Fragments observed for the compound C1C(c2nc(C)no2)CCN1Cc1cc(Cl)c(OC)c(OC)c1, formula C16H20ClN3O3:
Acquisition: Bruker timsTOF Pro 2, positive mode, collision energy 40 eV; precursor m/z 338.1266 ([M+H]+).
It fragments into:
ProductMz|Abund (%)|label
185.037|100|C9H10ClO2+
77.039|12|C6H5+
120.021|9|
141.011|6|C7H6ClO+
135.044|5|C8H7O2+
79.054|4|
107.050|4|C7H7O+
CCS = 178.2
